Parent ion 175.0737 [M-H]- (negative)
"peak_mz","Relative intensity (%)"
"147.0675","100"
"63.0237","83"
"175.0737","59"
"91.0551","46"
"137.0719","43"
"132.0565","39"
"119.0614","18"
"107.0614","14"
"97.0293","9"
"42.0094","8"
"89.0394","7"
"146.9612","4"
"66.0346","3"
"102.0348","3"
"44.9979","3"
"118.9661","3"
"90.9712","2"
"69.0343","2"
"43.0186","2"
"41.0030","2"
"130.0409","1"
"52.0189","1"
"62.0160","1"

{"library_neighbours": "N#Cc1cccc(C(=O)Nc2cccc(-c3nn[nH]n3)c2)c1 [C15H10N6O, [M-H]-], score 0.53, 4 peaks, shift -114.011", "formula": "C7H8N6", "fragments": "107.0614 C6H7N2-", "class": "Organoheterocyclic compounds > Azoles > Tetrazoles", "smiles": "C1Cc2[nH]nc(-c3nn[nH]n3)c2C1", "instrument": "Orbitrap ID-X, MSn scans merged into one pseudo-MS2", "collision_energy": "NCE 20/30/40/60 merged"}
